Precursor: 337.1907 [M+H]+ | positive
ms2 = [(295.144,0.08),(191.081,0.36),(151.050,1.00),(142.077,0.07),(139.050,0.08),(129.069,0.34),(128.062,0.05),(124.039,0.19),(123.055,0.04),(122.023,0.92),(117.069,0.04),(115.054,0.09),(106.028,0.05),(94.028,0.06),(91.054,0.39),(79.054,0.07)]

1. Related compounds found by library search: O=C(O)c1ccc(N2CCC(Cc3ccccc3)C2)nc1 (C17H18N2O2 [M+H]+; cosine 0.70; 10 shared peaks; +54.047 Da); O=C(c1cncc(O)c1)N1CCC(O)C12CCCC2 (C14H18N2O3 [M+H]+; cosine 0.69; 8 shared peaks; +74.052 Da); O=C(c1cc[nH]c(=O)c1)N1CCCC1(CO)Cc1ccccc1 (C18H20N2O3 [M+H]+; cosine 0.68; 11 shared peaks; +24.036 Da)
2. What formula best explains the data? C21H24N2O2
3. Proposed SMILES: c1cccc(C2CC3(C2)CN(C(=O)c2ccc(OC(C)C)nc2)C3)c1
4. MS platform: Orbitrap ID-X
5. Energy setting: NCE 60
